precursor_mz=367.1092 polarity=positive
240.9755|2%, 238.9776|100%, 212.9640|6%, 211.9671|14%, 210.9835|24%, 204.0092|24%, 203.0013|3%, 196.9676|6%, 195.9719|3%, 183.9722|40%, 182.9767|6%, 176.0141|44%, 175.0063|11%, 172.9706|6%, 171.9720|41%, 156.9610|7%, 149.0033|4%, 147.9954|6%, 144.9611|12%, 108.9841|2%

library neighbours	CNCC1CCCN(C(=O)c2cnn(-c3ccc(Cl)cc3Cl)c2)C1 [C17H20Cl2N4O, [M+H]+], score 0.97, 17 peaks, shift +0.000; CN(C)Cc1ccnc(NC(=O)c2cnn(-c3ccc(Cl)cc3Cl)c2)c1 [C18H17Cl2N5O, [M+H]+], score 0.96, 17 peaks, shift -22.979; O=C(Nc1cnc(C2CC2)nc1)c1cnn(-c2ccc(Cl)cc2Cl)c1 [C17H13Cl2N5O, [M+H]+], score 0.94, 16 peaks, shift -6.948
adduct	[M+H]+
formula	C17H20Cl2N4O
fragments	238.9776 C10H5Cl2N2O+, 210.9835 C9H5Cl2N2+, 195.9719 C9H4Cl2N+, 175.0063 C9H4ClN2+, 144.9611 C6H3Cl2+
smiles	c1cc(-n2cc(C(=O)N3CCCC(C(C)N)C3)cn2)c(Cl)cc1Cl
instrument	Bruker timsTOF Pro 2
collision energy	60 eV
ccs	190.8
